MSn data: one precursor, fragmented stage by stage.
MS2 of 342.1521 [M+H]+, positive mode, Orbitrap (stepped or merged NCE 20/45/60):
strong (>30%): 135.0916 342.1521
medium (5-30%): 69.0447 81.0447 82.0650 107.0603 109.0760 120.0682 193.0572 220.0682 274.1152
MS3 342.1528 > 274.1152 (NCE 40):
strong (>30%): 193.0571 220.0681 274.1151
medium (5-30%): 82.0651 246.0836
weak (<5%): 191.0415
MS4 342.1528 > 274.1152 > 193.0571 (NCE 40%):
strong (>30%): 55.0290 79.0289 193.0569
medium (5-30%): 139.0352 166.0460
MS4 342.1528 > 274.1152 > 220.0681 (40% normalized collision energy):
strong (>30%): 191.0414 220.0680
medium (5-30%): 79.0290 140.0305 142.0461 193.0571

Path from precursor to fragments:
C18H18F2N5+ -(C3H4N2)-> C15H14F2N3+ -(C5H7N)-> C10H7F2N2+
C18H18F2N5+ -(C3H4N2)-> C15H14F2N3+ -(C4H6)-> C11H8F2N3+
formula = C18H17F2N5
smiles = Fc1cccc(F)c1-c1ccc(N2CCC(c3ncc[nH]3)CC2)nn1
